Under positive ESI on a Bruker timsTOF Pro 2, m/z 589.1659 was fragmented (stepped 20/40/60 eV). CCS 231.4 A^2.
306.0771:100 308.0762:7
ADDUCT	[2M+Na]+
NEUTRAL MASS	283.0878
FORMULA	C13H17NO4S
